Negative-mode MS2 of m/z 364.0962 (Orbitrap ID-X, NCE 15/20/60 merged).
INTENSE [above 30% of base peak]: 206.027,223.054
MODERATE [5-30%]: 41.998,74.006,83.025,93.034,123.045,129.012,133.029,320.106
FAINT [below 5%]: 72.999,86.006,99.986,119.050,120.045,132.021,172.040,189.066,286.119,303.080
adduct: [M-H]-
candidate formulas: C9H22ClF2N7S2 (0.0 ppm), C13H17F2N3O7 (+0.1 ppm), C11H19F4N3O4S (+0.6 ppm), C16H19N3O5S (-2.9 ppm), C12H22ClF2NO7 (-5.0 ppm); 53 CHNOPSFCl formulas within 5 ppm
formula: C16H19N3O5S
precursor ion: C16H18N3O5S-
class: Lactams / Beta lactams
np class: Amino acids and Peptides > β-lactams > Penicillins
smiles: CC1(C)SC2C(NC(=O)C(N)c3ccc(O)cc3)C(=O)N2C1C(=O)O
name: amoxicillin
reported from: Podophyllum peltatum, Arundo donax
